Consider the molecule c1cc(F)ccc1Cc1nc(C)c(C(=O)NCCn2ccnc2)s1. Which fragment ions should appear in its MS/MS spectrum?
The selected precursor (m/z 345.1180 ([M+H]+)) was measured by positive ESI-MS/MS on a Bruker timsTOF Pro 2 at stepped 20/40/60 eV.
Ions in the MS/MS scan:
m/z 109.045:0.60|123.061:0.04|162.072:0.06|206.044:0.21|234.039:0.35|277.081:1.00|279.079:0.06|345.117:0.06
